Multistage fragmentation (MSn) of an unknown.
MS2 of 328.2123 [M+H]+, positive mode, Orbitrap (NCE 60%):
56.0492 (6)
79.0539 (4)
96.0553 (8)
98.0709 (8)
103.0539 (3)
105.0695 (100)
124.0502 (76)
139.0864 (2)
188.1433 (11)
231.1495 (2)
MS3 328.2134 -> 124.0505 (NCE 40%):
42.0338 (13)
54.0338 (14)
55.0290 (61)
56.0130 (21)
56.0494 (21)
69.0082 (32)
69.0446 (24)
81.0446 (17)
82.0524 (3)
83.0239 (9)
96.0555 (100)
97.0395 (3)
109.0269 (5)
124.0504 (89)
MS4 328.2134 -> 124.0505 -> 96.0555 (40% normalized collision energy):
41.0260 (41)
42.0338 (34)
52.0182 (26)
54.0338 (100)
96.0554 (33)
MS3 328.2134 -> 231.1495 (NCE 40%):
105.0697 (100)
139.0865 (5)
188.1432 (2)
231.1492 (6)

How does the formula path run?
C18H26N5O+ -(C13H20N2)-> C5H6N3O+ -(CO)-> C4H6N3+
C18H26N5O+ -(C4H7N3)-> C14H19N2O+
- Chemical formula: C18H25N5O
- Write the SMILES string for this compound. Cn1ccc(NC(=O)NC2CCN(CCc3ccccc3)CC2)n1
